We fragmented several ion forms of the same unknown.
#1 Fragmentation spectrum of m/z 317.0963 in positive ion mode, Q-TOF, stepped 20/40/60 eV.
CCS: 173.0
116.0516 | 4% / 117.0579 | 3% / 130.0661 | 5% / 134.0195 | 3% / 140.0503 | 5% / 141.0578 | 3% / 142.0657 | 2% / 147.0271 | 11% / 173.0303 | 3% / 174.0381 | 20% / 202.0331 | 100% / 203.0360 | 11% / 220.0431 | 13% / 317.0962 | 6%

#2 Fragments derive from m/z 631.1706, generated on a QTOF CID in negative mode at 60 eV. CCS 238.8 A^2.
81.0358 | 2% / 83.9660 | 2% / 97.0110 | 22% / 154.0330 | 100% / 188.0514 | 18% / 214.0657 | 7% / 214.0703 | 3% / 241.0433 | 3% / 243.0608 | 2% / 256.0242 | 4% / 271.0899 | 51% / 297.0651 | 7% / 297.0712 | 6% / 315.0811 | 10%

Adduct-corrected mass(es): 316.0890 from 317.0963 as [M+H]+; 316.0889 from 631.1706 as [2M-H]-.
1. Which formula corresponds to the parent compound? C16H16N2O3S
2. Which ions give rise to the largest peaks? from the [M+H]+ precursor, 202.0331 C11H8NOS+, 174.0381 C10H8NS+, 173.0303 C10H7NS+
3. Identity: 2-{N-cyclopropyl-1-[2-(2-methylphenyl)-1,3-thiazol-4-yl]formamido}acetic acid
4. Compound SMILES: Cc1ccccc1-c1nc(C(=O)N(CC(=O)O)C2CC2)cs1
